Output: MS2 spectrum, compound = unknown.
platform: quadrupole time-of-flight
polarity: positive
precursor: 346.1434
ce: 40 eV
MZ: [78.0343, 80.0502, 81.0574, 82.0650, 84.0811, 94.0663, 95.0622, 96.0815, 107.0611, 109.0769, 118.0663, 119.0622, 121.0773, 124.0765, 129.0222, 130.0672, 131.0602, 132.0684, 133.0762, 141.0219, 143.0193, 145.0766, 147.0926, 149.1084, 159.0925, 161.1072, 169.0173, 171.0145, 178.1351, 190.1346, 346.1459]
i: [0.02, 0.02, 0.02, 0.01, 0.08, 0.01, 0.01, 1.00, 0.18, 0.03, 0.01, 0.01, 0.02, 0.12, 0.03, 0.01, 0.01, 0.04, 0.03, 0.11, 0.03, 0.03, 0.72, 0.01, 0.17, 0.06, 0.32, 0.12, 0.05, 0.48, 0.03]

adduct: [M+H]+
precursor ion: C17H21ClN5O+
formula: C17H20ClN5O
rdbe: 10
smiles: O=C(CN1CCC(CNc2ccccn2)C1)Nc1ccc(Cl)cn1
